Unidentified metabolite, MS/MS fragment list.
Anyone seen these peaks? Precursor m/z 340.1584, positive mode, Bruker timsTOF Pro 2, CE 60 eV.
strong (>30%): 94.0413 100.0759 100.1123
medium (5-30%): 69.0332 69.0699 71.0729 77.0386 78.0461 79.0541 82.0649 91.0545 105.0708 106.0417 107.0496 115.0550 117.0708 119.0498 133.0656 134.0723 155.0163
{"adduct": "[M+H]+", "precursor_ion": "C17H26NO4S+", "formula": "C17H25NO4S", "groups": "amide, benzene ring", "smiles": "CC(C1CC1)N(C)C(=O)CCCOc1ccc(S(C)(=O)=O)cc1"}
